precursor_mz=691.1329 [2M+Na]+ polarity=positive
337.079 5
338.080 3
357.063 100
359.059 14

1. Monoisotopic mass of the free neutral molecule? 334.0720
2. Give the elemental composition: C16H15ClN2O4
3. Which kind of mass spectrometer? Bruker timsTOF Pro 2
4. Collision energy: 40 eV
5. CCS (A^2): 252.2
